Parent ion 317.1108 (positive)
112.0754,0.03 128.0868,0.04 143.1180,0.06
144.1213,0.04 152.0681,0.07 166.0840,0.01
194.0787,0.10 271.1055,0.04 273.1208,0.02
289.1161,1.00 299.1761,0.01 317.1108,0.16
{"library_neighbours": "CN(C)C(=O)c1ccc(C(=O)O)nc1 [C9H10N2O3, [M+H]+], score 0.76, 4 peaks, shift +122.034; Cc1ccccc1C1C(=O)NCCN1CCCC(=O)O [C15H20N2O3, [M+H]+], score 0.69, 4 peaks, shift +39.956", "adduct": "[M+H]+", "candidate_formulas": "C14H15F3N2O3 (+0.1 ppm), C10H21ClN2O7 (-0.6 ppm), C19H18ClFO (+1.6 ppm), C9H13FN8O4 (-2.7 ppm), C10H25N2O3PS2 (-2.8 ppm); 30 CHNOPSFCl formulas within 5 ppm", "formula": "C14H15F3N2O3", "smiles": "OC(=O)c1cc(C(=O)N2CCC(C(F)(F)F)C2(C)C)ccn1", "instrument": "Orbitrap ID-X", "collision_energy": "NCE 30%"}
